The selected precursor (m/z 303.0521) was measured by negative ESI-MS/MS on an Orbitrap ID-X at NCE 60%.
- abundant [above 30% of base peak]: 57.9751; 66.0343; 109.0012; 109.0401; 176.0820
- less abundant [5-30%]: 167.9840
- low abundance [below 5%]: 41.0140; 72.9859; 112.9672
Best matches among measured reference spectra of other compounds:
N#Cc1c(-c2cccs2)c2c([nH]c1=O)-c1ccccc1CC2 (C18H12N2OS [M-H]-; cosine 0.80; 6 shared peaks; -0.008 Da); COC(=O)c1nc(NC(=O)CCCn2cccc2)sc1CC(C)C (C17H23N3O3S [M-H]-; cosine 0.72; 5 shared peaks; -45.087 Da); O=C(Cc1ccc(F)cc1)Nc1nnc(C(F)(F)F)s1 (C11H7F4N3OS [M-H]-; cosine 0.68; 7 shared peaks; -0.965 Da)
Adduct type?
[M-H]-
Chemical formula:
C11H11F3N4OS
Predicted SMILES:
O=C(CCCn1cccc1)Nc1nnc(C(F)(F)F)s1
Name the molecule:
4-(1H-pyrrol-1-yl)-N-[5-(trifluoromethyl)-1,3,4-thiadiazol-2-yl]butanamide
